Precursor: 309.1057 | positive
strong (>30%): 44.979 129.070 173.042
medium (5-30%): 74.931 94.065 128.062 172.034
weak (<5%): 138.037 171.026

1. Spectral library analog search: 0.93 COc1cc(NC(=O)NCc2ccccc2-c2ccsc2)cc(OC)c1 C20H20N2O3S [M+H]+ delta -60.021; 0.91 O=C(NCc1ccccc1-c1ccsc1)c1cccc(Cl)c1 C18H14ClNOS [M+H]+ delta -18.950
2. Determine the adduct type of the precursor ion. [M+H]+
3. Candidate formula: C18H16N2OS
4. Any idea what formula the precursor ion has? C18H17N2OS+
5. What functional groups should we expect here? urea; benzene ring; thiophene
6. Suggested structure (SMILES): O=C(NCc1ccccc1-c1ccsc1)Nc1ccccc1
7. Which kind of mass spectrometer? Orbitrap ID-X
8. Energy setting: NCE 60
